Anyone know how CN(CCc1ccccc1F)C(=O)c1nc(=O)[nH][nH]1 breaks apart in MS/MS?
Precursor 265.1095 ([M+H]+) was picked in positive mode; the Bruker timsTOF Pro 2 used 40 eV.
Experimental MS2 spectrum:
strong (>30%): 123.061 [C8H8F+] 103.054 [C8H7+]
medium (5-30%): 125.046 [C4H5N4O+] 112.015 [C3H2N3O2+] 77.039 [C6H5+]
weak (<5%): 143.056 [C4H7N4O2+] 84.019 [C2H2N3O+]
CCS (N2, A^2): 152.7
